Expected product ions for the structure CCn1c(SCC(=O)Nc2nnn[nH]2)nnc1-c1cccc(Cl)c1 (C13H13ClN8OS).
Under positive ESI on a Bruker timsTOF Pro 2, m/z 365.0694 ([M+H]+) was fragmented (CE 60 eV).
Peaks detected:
strong (>30%): 138.011
medium (5-30%): 111.000 [C6H4Cl+] 137.003 138.995 154.030 212.005 [C8H7ClN3S+] 238.021 [C10H9ClN3S+]
Ion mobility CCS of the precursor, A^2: 186.8
